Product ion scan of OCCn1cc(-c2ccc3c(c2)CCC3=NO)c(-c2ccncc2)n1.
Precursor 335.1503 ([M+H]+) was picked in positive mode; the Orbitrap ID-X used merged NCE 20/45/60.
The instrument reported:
strong (>30%): 335.1502 317.1402 265.1212
medium (5-30%): 318.1480 297.1114 290.1174 273.1141
weak (<5%): 287.1299
